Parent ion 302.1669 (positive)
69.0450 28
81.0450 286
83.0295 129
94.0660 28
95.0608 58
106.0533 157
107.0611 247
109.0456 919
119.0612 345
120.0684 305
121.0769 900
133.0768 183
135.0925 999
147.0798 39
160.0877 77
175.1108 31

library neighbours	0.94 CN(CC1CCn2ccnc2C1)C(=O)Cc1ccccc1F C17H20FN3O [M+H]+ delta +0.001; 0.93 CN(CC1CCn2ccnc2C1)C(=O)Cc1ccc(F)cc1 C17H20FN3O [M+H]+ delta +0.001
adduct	[M+H]+
formula	C17H20FN3O
diagnostic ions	109.0456 = fluorobenzyl
smiles	CN(CC1CCn2ccnc2C1)C(=O)Cc1cccc(F)c1
instrument	Bruker timsTOF Pro 2
collision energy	60 eV
ccs	162.4
